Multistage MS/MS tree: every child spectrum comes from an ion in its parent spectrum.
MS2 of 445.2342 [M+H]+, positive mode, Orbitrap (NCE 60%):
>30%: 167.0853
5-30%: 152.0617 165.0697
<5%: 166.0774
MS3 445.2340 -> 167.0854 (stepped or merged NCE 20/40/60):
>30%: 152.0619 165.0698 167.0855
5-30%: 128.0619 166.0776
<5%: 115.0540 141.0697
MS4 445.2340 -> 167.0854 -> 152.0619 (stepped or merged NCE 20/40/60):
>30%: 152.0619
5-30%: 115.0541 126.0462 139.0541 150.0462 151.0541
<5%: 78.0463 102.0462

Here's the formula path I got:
C25H29N6O2+ -(C12H18N6O2)-> C13H11+ -(CH3)-> C12H8+
Question: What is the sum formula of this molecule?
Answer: C25H28N6O2
Question: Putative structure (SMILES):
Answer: Cn1c(=O)c2[nH]c(CN3CCN(C(c4ccccc4)c4ccccc4)CC3)nc2n(C)c1=O
